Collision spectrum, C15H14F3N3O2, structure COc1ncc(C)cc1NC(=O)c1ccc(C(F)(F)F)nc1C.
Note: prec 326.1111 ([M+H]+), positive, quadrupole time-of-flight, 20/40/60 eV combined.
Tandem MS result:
110.0406 12
113.0203 5
124.0638 7
133.0267 7
140.0312 21
160.0376 74 C7H5F3N+
188.0324 60 C8H5F3NO+
326.1121 100 C15H15F3N3O2+
